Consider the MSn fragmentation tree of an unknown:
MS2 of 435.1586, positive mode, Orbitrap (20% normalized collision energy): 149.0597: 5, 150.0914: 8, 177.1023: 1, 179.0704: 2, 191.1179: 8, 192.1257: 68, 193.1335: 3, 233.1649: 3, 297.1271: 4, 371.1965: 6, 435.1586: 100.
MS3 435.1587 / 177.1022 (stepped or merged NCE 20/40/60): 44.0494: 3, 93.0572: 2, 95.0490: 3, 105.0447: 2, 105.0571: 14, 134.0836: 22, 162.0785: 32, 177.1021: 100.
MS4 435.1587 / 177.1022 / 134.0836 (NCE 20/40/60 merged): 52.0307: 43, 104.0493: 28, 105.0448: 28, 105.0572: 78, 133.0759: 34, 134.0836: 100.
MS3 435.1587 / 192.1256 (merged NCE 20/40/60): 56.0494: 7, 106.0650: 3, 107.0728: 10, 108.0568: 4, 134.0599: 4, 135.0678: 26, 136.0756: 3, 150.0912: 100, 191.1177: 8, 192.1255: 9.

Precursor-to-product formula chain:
C21H27N2O6S+, minus C11H14O5S gives C10H13N2O+, minus C2H3O gives C8H10N2+
C21H27N2O6S+, minus C10H11O5S gives C11H16N2O+
1. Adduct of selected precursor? [M+H]+
2. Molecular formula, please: C21H26N2O6S
3. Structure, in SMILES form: COc1cccc(N2CCN(S(=O)(=O)CCCOc3ccc4c(c3)OCO4)CC2)c1
